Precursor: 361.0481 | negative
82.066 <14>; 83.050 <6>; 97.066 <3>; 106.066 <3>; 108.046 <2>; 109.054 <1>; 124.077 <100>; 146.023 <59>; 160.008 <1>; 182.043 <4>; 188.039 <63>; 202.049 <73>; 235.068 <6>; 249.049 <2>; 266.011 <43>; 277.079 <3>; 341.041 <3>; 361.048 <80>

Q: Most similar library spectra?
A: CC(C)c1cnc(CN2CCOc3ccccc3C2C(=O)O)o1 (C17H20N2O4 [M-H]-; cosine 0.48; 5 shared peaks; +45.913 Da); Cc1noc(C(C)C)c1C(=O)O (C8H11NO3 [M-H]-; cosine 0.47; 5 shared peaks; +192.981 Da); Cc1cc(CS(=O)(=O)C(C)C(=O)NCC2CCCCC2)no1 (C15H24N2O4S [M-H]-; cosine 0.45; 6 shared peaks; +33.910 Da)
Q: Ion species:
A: [M-H]-
Q: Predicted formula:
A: C14H13F3N2O4S
Q: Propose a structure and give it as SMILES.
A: Cc1cc(CS(=O)(=O)C(C)C(=O)Nc2ccc(F)c(F)c2F)no1
Q: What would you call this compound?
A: 2-[(5-methyl-1,2-oxazol-3-yl)methanesulfonyl]-N-(2,3,4-trifluorophenyl)propanamide
Q: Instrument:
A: Bruker timsTOF Pro 2
Q: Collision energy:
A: 20 eV
Q: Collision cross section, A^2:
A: 173.6
